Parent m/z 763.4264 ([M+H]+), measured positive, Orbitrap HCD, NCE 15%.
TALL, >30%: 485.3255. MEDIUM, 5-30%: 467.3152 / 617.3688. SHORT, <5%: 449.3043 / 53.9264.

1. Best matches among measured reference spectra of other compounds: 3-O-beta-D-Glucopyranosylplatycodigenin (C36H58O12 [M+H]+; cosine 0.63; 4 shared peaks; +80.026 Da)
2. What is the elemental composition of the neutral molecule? C41H62O13
3. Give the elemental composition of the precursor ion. C41H63O13+
4. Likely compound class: Lipids and lipid-like molecules > Steroids and steroid derivatives
5. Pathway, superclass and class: Terpenoids; Triterpenoids; Cucurbitane triterpenoids
6. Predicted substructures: ketone, alcohol, glycoside, steroid-type tetracycle
7. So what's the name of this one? Picfeltarraenin IA
8. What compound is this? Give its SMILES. CC(C)C1=CC(=O)C(C)(C2C(O)CC3(C)C4CC=C5C(CCC(OC6OCC(O)C(O)C6OC6OC(C)C(O)C(O)C6O)C5(C)C)C4(C)C(=O)CC23C)O1
9. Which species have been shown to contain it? Picria felterrae
